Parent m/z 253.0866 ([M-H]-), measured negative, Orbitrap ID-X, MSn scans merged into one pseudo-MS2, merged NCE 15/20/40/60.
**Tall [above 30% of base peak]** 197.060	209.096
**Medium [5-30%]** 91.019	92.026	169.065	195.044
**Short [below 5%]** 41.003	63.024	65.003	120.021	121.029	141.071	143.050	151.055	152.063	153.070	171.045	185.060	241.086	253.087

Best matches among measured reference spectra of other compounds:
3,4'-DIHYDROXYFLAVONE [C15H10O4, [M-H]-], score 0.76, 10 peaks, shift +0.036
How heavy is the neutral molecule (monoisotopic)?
254.0943
Candidate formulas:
C14H16F2S (-0.8 ppm), C16H14O3 (-1.6 ppm), C8H16ClFN4O2 (-2.8 ppm), C11H23ClS2 (+3.6 ppm); 13 CHNOPSFCl formulas within 5 ppm
Neutral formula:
C16H14O3
What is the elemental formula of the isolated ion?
C16H13O3-
Structure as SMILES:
CC(C(=O)O)c1cccc(C(=O)c2ccccc2)c1
